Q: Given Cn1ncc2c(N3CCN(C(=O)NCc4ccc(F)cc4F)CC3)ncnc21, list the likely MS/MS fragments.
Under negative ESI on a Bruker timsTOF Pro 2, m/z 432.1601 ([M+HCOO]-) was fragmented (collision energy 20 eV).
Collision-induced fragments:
mz_values: [217.121, 366.148, 386.155]
intensity_values: [100, 2, 71]
assignment: ["C10H13N6-", "C18H17FN7O-", "C18H18F2N7O-"]
Collision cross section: 202.8
